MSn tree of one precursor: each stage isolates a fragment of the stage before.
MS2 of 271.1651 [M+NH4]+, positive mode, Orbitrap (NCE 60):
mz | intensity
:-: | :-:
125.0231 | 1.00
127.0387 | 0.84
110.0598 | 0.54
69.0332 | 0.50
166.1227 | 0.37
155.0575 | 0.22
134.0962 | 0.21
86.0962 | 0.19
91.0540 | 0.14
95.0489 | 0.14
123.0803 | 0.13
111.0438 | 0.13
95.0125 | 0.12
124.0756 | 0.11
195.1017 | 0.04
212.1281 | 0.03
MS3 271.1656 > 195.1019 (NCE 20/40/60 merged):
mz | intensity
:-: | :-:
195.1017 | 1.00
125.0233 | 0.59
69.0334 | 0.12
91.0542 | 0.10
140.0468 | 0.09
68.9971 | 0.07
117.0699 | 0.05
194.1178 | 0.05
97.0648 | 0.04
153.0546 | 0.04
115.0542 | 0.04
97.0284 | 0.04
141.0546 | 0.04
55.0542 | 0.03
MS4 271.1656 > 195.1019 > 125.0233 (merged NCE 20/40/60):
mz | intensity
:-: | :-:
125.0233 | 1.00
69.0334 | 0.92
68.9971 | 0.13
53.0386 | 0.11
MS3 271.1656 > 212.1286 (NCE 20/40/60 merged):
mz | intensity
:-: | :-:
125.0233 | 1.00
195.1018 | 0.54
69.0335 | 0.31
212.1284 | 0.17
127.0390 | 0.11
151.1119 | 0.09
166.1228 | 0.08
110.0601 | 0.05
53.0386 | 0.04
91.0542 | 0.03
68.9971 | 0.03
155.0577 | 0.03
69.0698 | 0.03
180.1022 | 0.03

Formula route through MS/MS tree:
C13H23N2O4+ -(C2H8N2O)-> C11H15O3+ -(C5H10)-> C6H5O3+
C13H23N2O4+ -(C2H5NO)-> C11H18NO3+
Formula: C13H19NO4
Np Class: Polyketides / Cyclic polyketides
Smiles: c1(OC)cc(C(NC(C)=O)C(C)CC)oc(=O)c1
Name: Campyrone A
Reported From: Aspergillus niger
